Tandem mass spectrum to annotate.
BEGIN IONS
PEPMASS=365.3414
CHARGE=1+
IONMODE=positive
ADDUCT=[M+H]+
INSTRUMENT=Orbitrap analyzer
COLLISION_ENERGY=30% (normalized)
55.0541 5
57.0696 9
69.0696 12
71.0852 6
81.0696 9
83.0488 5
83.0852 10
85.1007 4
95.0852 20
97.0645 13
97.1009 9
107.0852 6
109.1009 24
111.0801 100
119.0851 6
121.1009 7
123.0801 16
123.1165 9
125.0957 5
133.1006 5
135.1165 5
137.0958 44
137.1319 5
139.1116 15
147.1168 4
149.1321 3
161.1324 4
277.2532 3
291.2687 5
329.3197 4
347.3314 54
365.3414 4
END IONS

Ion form [M+H]+; neutral M computed as 365.3414 - 1.0073 = 364.3341.
Formula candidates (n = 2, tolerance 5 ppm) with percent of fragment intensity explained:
C24H44O2 0.0 ppm, 95%
C17H41FN6O +4.2 ppm, 6%
For C24H44O2, m/z 347.3314 corresponds to C24H43O+; C17H41FN6O offers no such fragment.
On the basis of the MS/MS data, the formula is C24H44O2 (0.0 ppm; 3 rings and double bonds).
Here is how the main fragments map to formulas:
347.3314 C24H43O+, loss of water (H2O)
137.0958 C9H13O+, loss of C15H32O
111.0801 C7H11O+, loss of C17H34O
109.1009 C8H13+, loss of C16H32O2
95.0852 C7H11+, loss of C17H34O2
Structural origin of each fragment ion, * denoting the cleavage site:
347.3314 *CCCCCCCCCCCCCCCC1=C(C)C(=O)CCC1(C)C
137.0958 *C1=C(C)C(=O)CCC1(C)C
The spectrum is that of tCFA15, C24H44O2, SMILES CC1=C(CCCCCCCCCCCCCCCO)C(C)(C)CCC1=O.
